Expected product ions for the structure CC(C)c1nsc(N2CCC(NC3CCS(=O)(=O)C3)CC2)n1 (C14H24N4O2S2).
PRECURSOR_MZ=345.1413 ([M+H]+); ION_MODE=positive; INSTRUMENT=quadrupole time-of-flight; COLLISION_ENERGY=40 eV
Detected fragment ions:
strong (>30%): 156.0594 [C6H10N3S+] 210.1065 [C10H16N3S+]
medium (5-30%): 102.0373 [C4H8NS+] 109.0763 [C6H9N2+] 114.0374 [C5H8NS+] 141.0484 [C6H9N2S+] 158.0564 182.0747 [C8H12N3S+] 212.1033 345.1404 [C14H25N4O2S2+]
weak (<5%): 82.0653 [C5H8N+] 84.0809 [C5H10N+] 87.0012 [C2H3N2S+] 108.0684 [C6H8N2+] 129.0486 [C5H9N2S+] 174.0588 [C7H12NO2S+]
Collision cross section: 174.8
